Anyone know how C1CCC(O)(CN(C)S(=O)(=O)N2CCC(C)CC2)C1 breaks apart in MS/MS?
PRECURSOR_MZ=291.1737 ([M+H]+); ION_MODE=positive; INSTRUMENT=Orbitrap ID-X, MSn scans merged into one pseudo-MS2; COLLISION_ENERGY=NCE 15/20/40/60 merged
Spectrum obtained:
Strong, over 30%: 273.1633 [C13H25N2O2S+] 205.1005 [C8H17N2O2S+] 98.0964 [C6H12N+] 81.0698 [C6H9+]. Medium, 5 to 30%: 193.1006 [C7H17N2O2S+] 110.0963 [C7H12N+] 108.0113 [C2H6NO2S+] 83.0855 [C6H11+] 79.0541 [C6H7+] 56.0494 [C3H6N+] 55.0542 [C4H7+] 42.0338 [C2H4N+].
